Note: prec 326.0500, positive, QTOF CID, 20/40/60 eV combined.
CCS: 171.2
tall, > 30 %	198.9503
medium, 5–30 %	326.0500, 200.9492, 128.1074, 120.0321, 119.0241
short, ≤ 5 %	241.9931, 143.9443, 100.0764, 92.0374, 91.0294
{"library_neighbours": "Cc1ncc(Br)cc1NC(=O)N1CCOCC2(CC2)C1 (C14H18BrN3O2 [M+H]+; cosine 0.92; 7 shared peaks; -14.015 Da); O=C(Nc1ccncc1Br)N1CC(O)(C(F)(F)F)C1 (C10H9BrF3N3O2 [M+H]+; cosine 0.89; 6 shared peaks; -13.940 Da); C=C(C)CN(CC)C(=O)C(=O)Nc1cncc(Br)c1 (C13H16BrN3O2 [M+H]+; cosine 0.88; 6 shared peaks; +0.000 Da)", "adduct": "[M+H]+", "formula": "C13H16BrN3O2", "groups": "urea, pyridine, aryl bromide", "smiles": "N1(C(=O)Nc2cncc(Br)c2)CCOCC2(CC2)C1"}
